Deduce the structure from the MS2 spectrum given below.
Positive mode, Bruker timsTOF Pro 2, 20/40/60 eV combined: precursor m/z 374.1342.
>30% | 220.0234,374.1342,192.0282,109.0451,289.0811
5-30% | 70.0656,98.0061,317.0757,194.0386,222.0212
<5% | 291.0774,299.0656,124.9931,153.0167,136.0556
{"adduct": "[M+H]+", "formula": "C19H20FN3O2S", "smiles": "O=C(NC1CC1)C1CCCN1C(=O)c1cnc(Cc2ccccc2F)s1"}
